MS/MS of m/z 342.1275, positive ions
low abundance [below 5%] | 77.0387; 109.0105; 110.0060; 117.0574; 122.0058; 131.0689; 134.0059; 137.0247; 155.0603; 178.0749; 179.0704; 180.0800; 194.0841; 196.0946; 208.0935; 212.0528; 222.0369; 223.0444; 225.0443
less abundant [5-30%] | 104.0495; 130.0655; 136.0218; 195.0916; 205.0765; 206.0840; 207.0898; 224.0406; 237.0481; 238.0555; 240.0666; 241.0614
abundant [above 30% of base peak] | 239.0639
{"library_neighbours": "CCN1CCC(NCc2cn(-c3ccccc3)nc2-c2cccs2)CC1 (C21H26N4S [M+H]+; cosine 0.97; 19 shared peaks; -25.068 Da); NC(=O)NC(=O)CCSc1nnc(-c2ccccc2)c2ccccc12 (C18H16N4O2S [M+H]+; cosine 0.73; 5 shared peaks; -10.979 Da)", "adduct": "[M+H]+", "formula": "C18H19N3O2S", "precursor_ion": "C18H20N3O2S+", "fragments": "239.0639 C14H11N2S+; 238.0555 C14H10N2S+; 237.0481 C14H9N2S+; 224.0406 C13H8N2S+; 223.0444 C14H9NS+", "smiles": "OC1CN(Cc2cn(-c3ccccc3)nc2-c2cccs2)CC1O", "instrument": "Bruker timsTOF Pro 2", "collision_energy": "40 eV", "ccs": "182.9"}
